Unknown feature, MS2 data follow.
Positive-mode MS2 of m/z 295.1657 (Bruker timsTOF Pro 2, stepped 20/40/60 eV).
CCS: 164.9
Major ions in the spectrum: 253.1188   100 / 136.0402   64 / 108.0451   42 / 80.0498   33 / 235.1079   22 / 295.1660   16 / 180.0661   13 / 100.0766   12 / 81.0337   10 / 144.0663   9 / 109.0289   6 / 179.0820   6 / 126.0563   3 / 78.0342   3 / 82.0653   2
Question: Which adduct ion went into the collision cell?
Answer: [M+H]+
Question: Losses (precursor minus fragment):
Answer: C3H6 (propene) to 253.1188
Question: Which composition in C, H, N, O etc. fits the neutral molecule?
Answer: C15H22N2O4
Question: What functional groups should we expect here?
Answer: amide; morpholine
Question: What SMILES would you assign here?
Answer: N1(C(=O)c2ocnc2C2CC2)CCOC(COC(C)C)C1
